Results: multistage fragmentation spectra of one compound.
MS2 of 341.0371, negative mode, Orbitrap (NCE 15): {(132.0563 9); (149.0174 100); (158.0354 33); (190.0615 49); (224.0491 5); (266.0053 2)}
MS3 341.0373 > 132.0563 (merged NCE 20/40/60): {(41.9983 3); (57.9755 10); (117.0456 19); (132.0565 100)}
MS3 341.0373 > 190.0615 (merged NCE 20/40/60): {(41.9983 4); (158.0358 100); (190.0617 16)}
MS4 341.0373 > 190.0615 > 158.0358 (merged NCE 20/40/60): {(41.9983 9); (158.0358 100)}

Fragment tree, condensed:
C12H13N4O4S2- -(C3H5NO2S2)-> C9H8N3O2- -(CH4O)-> C8H4N3O-
State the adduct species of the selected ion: [M-H]-
Identify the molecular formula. C12H14N4O4S2
What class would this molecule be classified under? Benzenoids > Benzene and substituted derivatives
Structure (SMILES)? COC(=O)N=C(S)Nc1ccccc1NC(S)=NC(=O)OC
Which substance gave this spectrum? dimethyl 4,4-o-phenylene-bis (3-thiophanate)
